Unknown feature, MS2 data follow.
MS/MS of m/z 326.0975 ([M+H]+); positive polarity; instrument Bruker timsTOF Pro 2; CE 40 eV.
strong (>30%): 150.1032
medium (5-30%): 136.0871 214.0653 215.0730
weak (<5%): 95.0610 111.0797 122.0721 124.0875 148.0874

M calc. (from [M+H]+): 326.0975 - 1.0073 = 325.0902 Da
formula_candidates=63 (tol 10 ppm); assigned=C14H16FN3O3S; error=+1.8 ppm; rdbe=8
Major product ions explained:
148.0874 C8H10N3+, loss of C6H7FO3S
136.0871 C7H10N3+, loss of C7H7FO3S
Candidate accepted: n1nc(C(C)Oc2ccc(F)cc2)n2c1CCS(=O)(=O)CC2, C14H16FN3O3S.
